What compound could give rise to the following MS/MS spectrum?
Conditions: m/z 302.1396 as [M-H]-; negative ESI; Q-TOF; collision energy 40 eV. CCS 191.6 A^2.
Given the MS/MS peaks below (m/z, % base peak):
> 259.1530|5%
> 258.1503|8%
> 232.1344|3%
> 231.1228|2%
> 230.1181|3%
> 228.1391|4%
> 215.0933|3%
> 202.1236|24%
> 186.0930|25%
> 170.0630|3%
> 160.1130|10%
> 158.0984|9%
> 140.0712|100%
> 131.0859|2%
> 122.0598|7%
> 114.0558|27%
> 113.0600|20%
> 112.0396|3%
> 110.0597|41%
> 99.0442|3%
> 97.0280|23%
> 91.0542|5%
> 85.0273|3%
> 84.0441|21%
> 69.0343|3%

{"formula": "C17H21NO4", "groups": "carboxylic acid; amide; benzene ring; piperidine", "name": "2-[1-(oxolane-2-carbonyl)piperidin-4-yl]benzoic acid", "smiles": "c1cccc(C(=O)O)c1C1CCN(C(=O)C2CCCO2)CC1"}
